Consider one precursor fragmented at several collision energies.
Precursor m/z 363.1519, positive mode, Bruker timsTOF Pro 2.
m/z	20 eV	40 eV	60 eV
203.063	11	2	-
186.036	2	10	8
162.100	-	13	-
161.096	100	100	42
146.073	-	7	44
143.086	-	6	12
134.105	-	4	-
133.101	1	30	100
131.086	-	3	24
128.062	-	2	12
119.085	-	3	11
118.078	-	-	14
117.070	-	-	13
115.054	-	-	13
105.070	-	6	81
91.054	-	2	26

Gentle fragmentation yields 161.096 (C11H13O+) as the main ion, while stronger fragmentation makes 133.101 (C10H13+) the main ion.
{"adduct": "[M+H]+", "formula": "C19H20F2N2O3", "smiles": "Cc1cc(C)c2c(c1)C(NC(=O)c1cccnc1OCC(F)F)CCO2"}
